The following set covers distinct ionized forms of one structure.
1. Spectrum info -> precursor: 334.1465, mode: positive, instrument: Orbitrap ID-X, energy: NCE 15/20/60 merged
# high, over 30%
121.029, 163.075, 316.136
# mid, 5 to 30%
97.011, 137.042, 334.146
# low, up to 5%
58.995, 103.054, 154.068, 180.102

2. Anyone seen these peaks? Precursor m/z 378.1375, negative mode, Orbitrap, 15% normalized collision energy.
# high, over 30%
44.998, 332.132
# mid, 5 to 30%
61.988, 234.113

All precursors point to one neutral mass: 333.1392 from 334.1465 as [M+H]+; 333.1393 from 378.1375 as [M+HCOO]-.
Q: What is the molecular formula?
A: C18H23NO3S
Q: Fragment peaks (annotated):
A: from the [M+H]+ precursor, 316.136 C18H22NO2S+, 163.075 C10H11O2+, 137.042 C8H9S+, 121.029 C7H5O2+, 97.011 C5H5S+
Q: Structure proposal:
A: CC(C)Oc1ccc(C(=O)NCC(C)(O)Cc2ccsc2)cc1
Q: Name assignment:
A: N-{2-hydroxy-2-[(thiophen-3-yl)methyl]propyl}-4-(propan-2-yloxy)benzamide
